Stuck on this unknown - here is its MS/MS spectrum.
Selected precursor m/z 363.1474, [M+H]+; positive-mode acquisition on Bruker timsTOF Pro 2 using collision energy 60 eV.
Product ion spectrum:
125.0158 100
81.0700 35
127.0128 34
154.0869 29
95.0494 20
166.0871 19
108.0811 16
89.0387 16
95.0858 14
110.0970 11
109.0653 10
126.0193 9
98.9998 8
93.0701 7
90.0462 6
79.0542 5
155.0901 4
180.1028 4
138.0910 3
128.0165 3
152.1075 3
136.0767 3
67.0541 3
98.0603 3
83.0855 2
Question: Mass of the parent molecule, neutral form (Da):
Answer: 362.1397
Question: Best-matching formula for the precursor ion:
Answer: C19H24ClN2O3+
Question: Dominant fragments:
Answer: 154.0869 C8H12NO2+; 125.0158 C7H6Cl+; 81.0700 C6H9+
Question: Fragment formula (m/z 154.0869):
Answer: C8H12NO2+
Question: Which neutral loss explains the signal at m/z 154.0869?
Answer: C11H12ClNO
Question: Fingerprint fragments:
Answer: 125.0158 = chlorobenzyl
Question: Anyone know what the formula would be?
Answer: C19H23ClN2O3
Question: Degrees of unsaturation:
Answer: 9
Question: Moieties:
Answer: amide, imide, benzene ring, aryl chloride
Question: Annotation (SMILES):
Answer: CN(Cc1cccc(Cl)c1)C(=O)CCN1C(=O)C2CCCCC2C1=O
